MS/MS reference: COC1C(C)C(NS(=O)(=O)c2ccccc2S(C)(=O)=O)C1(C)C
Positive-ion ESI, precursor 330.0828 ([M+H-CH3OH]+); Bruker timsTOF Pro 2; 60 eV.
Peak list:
TALL [> 30 %]: 81.0337 [C5H5O+], 96.0809 [C6H10N+]. MEDIUM [5–30 %]: 77.0405, 79.0538 [C6H7+], 80.0499 [C5H6N+], 91.0531 [C7H7+], 94.0648 [C6H8N+], 95.0716 [C6H9N+], 95.0853 [C7H11+], 97.0109 [C5H5S+], 98.9836, 109.0283, 110.0381, 110.0986, 111.0269 [C6H7S+]. SHORT [≤ 5 %]: 67.0542 [C5H7+].
CCS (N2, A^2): 162.4
